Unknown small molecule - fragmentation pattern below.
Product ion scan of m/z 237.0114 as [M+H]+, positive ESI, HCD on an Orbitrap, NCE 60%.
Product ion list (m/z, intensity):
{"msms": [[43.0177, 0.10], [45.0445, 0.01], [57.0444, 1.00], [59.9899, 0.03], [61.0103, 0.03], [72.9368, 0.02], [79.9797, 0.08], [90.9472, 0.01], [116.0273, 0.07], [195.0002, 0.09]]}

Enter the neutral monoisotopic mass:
236.0038
What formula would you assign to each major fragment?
195.0002 C3H7N4O2S2+; 116.0273 C3H6N3S+; 79.9797 H2NO2S+; 43.0177 C2H3O+
Determine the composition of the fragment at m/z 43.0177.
C2H3O+
Give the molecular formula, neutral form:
C5H8N4O3S2
Name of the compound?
methazolamide
Inferred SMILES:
CC(=O)N=c1sc(S(N)(=O)=O)nn1C
